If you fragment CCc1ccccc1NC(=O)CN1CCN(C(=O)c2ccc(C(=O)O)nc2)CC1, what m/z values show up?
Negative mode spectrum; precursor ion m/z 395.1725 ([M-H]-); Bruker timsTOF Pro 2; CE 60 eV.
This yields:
|mz|abundance [%]|
|:---|:---|
|78.035|100|
|82.030|40|
|119.028|3|
|120.045|10|
|120.081|13|
|121.040|7|
|122.024|3|
|131.035|10|
|132.044|3|
|143.069|3|
|145.041|6|
|146.060|2|
|146.096|3|
|147.055|11|
|160.033|3|
|160.062|4|
|203.122|5|
Ion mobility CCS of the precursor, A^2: 210.5
